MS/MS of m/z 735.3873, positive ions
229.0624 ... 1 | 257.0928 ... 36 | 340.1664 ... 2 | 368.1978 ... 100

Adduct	[2M+H]+
Formula	C21H25N3O3
Groups	ester; amide; benzene ring; piperidine; pyrazole
Smiles	CCOC(=O)c1cnn(-c2ccc(C(=O)N3CCCC4(CC4)C3)cc2)c1C
Instrument	Bruker timsTOF Pro 2
Collision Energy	20/40/60 eV combined
Ccs	285.8
